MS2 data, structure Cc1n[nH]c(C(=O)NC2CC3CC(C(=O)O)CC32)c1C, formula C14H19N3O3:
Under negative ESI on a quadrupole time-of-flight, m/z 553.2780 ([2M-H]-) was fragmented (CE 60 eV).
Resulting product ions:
95.0616 12 C5H7N2-
136.0767 2 C8H10NO-
138.0671 10 C6H8N3O-
154.0872 2 C8H12NO2-
164.0830 24 C8H10N3O-
173.1085 11
180.0667 3 C9H10NO3-
230.1301 3 C13H16N3O-
232.1455 3 C13H18N3O-
258.1245 100 C14H16N3O2-
276.1355 12 C14H18N3O3-
